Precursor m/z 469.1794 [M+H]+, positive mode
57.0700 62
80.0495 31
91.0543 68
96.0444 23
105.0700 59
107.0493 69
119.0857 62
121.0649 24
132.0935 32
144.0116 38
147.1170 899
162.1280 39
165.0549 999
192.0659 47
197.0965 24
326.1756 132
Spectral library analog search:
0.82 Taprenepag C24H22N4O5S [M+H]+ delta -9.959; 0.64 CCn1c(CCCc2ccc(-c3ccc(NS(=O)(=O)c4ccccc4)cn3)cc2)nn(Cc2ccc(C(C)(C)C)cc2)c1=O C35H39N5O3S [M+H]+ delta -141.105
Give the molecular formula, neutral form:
C25H28N2O5S
Assigned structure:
CC(C)(C)c1ccc(CN(Cc2cccc(OCC(=O)O)c2)S(=O)(=O)c2cccnc2)cc1
Give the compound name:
Evatanepag
MS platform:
Orbitrap ID-X
Which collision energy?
NCE 45
